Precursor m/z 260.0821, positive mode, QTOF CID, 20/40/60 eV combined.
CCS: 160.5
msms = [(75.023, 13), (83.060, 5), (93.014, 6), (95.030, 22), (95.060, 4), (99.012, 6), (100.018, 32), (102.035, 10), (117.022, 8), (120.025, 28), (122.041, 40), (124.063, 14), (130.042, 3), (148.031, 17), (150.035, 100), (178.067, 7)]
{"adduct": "[M+H]+", "formula": "C13H10FN3O2", "groups": "nitrile, benzene ring, aryl fluoride", "smiles": "C1(c2noc(COc3ccc(C#N)cc3F)n2)CC1"}
